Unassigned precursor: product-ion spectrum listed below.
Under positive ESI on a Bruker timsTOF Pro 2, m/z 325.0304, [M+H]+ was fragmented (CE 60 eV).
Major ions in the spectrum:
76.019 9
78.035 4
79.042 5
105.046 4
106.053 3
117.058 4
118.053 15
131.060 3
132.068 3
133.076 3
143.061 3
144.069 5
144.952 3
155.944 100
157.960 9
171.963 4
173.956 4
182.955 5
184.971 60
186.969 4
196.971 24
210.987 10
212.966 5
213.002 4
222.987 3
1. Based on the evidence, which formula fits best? C12H13BrN4O2
2. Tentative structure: Cc1nc(C2CN(c3ccc(Br)cn3)CCO2)no1
